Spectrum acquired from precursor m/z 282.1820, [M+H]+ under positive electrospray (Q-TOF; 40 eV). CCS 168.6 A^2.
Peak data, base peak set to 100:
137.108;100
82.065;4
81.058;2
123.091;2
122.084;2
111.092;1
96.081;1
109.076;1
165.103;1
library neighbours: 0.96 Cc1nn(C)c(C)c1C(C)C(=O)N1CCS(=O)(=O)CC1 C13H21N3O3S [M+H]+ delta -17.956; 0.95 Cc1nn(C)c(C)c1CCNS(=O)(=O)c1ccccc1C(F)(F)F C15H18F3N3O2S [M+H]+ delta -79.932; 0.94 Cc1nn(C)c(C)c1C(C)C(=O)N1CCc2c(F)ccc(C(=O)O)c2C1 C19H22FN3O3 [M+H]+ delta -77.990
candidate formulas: C14H23N3O3 (+2.8 ppm), C12H28NO4P (-3.1 ppm), C12H20FN7 (-6.0 ppm); 11 CHNOPSFCl formulas within 10 ppm
formula: C14H23N3O3
fragments: 137.108 C8H13N2+; 82.065 C5H8N+
groups: carboxylic acid, amide, pyrazole
smiles: Cc1nn(C)c(C)c1C(C)C(=O)NCC(C)CC(=O)O
name: 3-methyl-4-[2-(1,3,5-trimethyl-1H-pyrazol-4-yl)propanamido]butanoic acid
